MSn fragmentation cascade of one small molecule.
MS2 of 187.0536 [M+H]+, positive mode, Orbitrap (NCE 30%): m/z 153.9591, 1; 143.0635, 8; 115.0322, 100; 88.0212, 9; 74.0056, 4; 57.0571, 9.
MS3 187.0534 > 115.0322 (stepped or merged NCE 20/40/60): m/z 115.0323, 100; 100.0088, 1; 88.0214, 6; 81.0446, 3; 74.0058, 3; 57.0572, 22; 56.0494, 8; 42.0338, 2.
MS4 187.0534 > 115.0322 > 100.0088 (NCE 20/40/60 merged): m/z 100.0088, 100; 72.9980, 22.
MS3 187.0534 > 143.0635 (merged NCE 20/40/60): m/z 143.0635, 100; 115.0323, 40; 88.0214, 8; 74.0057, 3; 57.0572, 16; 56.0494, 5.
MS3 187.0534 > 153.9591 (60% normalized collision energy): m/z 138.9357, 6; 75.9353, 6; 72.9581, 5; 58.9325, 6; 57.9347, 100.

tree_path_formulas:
C7H11N2O2S+ -(C3H4O2)-> C4H7N2S+ -(CH3)-> C3H4N2S+
C7H11N2O2S+ -(CO2)-> C6H11N2S+
Empirical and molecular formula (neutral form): C7H10N2O2S. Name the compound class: Organoheterocyclic compounds > Azoles > Imidazoles. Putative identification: Carbimazole. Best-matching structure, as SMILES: CCOC(=O)n1ccn(C)c1=S.
